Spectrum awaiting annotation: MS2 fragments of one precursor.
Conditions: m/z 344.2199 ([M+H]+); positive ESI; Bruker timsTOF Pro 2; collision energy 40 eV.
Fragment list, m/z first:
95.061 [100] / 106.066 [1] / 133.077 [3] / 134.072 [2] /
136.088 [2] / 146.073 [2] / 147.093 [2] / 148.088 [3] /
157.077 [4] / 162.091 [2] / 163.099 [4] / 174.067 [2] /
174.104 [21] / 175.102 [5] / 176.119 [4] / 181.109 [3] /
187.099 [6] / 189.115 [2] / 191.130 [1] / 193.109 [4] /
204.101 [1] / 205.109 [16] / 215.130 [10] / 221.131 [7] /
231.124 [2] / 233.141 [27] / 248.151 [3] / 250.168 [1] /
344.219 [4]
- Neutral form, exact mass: 343.2121
- Looking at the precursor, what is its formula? C17H26N7O+
- Top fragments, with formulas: 233.141 C12H17N4O+, 174.104 C10H12N3+, 95.061 C5H7N2+
- Any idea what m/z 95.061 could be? C5H7N2+
- Which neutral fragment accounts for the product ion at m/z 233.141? C5H9N3
- Suggest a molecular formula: C17H25N7O
- IHD? 9
- What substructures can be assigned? amide; secondary amine; pyrrolidine; pyrazole; pyrimidine
- Translate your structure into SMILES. CNC(=O)c1nc(C)c(C)c(N2CCC(NCc3ccn(C)n3)C2)n1
